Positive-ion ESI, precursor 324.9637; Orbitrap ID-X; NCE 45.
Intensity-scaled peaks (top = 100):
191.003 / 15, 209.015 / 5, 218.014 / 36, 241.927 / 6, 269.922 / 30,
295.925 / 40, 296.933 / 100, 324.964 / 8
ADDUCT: [M+H]+
NEUTRAL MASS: 323.9568
PRECURSOR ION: C12H10BrN2O2S+
FRAGMENTS: 296.933 C10H6BrN2O2S+; 295.925 C10H5BrN2O2S+; 218.014 C10H6N2O2S+
FORMULA: C12H9BrN2O2S
SMILES: Brc1ccc2c(sc3nc[nH]c(=O)c32)c1OCC
